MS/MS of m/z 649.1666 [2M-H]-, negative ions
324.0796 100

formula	C14H13F2N3O4
fragments	324.0796 C14H12F2N3O4-
instrument	Bruker timsTOF Pro 2
collision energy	20 eV
ccs	230.7
